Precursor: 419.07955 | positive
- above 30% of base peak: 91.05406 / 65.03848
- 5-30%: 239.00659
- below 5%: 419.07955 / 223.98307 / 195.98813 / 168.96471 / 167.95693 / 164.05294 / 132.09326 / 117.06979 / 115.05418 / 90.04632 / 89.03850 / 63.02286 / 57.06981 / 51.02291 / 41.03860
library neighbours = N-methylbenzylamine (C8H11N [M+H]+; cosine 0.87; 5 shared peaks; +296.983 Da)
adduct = [M+H]+
formula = C20H23BrN2OS
fragments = 239.00659 C11H12BrO+, 164.05294 C9H10NS+, 91.05406 C7H7+
rdbe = 10
smiles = CN(Cc1ccccc1)C(=S)NC(=O)c1ccc(C(C)(C)C)c(Br)c1
instrument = Orbitrap ID-X, MSn scans merged into one pseudo-MS2
collision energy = merged NCE 20/30/40/60
